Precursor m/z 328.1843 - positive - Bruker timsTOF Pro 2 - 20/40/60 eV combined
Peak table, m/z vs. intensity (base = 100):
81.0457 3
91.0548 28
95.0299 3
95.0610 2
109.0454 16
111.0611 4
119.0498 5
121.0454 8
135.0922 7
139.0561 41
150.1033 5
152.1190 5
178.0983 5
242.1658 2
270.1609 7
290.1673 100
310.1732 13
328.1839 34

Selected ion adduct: [M+H]+
What's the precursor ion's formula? C16H24F2N3O2+
Top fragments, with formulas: 310.1732 C16H22F2N3O+; 121.0454 C8H6F+; 109.0454 C7H6F+
Assignment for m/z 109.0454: C7H6F+
Which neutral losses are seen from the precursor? H2O (water) to 310.1732
Based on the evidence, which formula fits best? C16H23F2N3O2
In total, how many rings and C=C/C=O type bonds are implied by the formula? 6
Report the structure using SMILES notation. O=C(N1CCC(c2ccn[nH]2)CC1)C(F)(F)C1(O)CCCCC1
